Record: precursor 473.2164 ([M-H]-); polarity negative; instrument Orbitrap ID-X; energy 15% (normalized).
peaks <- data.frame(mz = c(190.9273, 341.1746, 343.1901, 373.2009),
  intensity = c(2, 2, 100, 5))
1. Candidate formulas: C17H33F3N6O4S (+0.1 ppm), C20H41ClFN2O3PS (-2.4 ppm), C26H34O8 (-3.6 ppm), C21H31N8O3P (-4.2 ppm); 102 CHNOPSFCl formulas within 5 ppm
2. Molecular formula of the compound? C26H34O8
3. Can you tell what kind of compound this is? Steroids and steroid derivatives / Pregnane steroids
4. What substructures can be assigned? carboxylic acid; ester; ketone; alcohol; steroid-type tetracycle
5. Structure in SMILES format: CC1CC2C(C(O)CC3(C)C2CCC3(O)C(=O)COC(=O)CCC(=O)O)C2(C)C=CC(=O)C=C12
6. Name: Methylprednisolone hemisuccinate
